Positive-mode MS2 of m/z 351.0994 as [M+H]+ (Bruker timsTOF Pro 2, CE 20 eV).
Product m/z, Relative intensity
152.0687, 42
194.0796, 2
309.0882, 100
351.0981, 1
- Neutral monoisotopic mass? 350.0912
- Suggest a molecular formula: C14H17F3N2O3S
- Determine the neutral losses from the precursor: C2H2O (ketene) to 309.0882
- Substructures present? amide; sulfonamide; benzene ring; piperidine; trifluoromethyl
- Propose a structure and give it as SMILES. CC(=O)N1CC(NS(=O)(=O)c2ccccc2)CCC1C(F)(F)F
- Compound: N-[1-acetyl-6-(trifluoromethyl)piperidin-3-yl]benzenesulfonamide
